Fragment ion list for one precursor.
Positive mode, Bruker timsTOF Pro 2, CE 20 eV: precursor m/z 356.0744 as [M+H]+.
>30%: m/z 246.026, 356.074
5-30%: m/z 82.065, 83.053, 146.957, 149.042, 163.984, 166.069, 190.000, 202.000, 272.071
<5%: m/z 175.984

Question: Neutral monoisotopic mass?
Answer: 355.0660
Question: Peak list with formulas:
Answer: 272.071 C10H14N3O4S+; 246.026 C9H12NO3S2+; 202.000 C7H8NO2S2+; 190.000 C6H8NO2S2+; 175.984 C5H6NO2S2+; 163.984 C4H6NO2S2+; 146.957 C4H3O2S2+; 82.065 C5H8N+
Question: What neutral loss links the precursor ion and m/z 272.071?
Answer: C4H4S
Question: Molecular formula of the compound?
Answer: C14H17N3O4S2
Question: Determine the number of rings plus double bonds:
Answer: 8
Question: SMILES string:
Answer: O=S(=O)(NCC1CCC(c2nc(C3CC3)no2)O1)c1cccs1
